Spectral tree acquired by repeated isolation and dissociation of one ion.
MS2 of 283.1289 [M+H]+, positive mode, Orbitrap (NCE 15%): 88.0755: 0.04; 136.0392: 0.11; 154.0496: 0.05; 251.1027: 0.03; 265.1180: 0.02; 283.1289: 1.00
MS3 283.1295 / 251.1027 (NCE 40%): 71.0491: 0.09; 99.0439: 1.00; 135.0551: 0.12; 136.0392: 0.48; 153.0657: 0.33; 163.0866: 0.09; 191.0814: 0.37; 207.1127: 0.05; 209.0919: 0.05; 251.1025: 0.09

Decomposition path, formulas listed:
C13H19N2O5+, minus CH4O gives C12H15N2O4+
1. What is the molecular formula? C13H18N2O5
2. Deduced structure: COCC(C)(CC(=O)O)NC(=O)c1ccc(=O)n(C)c1
